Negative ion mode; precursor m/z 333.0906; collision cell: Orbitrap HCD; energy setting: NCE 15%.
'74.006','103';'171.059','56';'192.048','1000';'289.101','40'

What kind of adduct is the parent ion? [M-H]-
Predicted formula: C16H18N2O4S
Into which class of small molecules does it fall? Organic acids and derivatives > Carboxylic acids and derivatives > Amino acids, peptides, and analogues
NPClassifier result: Amino acids and Peptides / β-lactams / Penicillins
Which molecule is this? penicillin g
Putative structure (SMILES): CC1(C)SC2C(NC(=O)Cc3ccccc3)C(=O)N2C1C(=O)O
What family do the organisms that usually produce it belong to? Trichocomaceae
